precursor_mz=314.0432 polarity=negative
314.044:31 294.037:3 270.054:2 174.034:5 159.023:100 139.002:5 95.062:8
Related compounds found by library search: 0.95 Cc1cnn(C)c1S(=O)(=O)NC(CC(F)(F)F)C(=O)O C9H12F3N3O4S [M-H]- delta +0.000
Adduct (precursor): [M-H]-
Neutral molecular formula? C9H12F3N3O4S
Best-matching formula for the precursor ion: C9H11F3N3O4S-
How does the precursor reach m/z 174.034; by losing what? C4H3F3O2
What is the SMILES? CCn1cc(S(=O)(=O)NC(CC(F)(F)F)C(=O)O)cn1
Identity: 2-(1-ethyl-1H-pyrazole-4-sulfonamido)-4,4,4-trifluorobutanoic acid
Instrument: Bruker timsTOF Pro 2
Energy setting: 20 eV
CCS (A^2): 157.4
